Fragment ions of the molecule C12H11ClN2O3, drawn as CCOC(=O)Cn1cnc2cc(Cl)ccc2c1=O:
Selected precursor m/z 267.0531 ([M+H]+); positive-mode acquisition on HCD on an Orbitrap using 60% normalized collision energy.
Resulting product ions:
- 126.010,7%
- 138.010,5%
- 154.005,13%
- 163.006,8% C8H4ClN2+
- 163.990,9% C8H3ClNO+
- 165.021,3% C8H6ClN2+
- 166.005,7%
- 181.016,100% C8H6ClN2O+
- 182.000,13%
- 239.022,3% C10H8ClN2O3+
